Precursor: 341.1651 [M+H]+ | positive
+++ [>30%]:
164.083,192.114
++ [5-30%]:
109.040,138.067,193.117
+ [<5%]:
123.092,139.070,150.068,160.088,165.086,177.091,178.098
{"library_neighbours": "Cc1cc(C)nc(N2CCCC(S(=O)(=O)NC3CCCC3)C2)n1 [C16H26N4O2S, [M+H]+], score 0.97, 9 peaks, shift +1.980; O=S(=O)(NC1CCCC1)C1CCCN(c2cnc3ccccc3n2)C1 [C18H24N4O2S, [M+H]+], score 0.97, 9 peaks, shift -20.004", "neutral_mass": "340.1569", "formula": "C15H24N4O3S", "fragments": "192.114 C10H14N3O+, 164.083 C8H10N3O+, 138.067 C6H8N3O+", "rdbe": "6", "groups": "methoxy; sulfonamide; piperidine; pyrimidine", "smiles": "COc1ccnc(N2CCCC(S(=O)(=O)NC3CCCC3)C2)n1", "instrument": "Bruker timsTOF Pro 2", "collision_energy": "40 eV", "ccs": "176.4"}
